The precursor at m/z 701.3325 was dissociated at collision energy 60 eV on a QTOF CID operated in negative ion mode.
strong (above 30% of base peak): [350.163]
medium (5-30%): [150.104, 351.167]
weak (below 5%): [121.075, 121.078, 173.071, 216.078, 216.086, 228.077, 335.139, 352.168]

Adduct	[2M-H]-
Formula	C19H21N5O2
Groups	amide; methoxy; benzene ring; piperidine; imidazole; pyrazole
Smiles	COc1cccc(-c2cc(C(=O)N3CCC(c4ncc[nH]4)CC3)[nH]n2)c1
